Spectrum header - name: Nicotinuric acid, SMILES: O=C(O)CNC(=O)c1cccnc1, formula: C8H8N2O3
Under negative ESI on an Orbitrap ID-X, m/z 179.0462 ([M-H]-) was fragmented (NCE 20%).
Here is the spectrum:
ProductMz  abundance (%)  assignment
44.9977  6  CHO2-
78.0344  5  C5H4N-
108.0451  4  C6H6NO-
133.0402  5  C7H5N2O-
135.0559  100  C7H7N2O-
179.0454  30  C8H7N2O3-
